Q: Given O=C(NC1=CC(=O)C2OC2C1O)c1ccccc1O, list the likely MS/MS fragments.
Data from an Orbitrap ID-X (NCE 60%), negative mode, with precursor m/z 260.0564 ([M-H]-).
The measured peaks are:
41.0029	5
41.9981	29
68.9978	5
70.0294	6
78.0345	18
91.0186	12
93.0342	100
94.0294	28
95.0135	18
112.0400	6
118.0295	30
122.0244	30
123.0083	6
136.0400	7
137.0240	9
140.0350	10
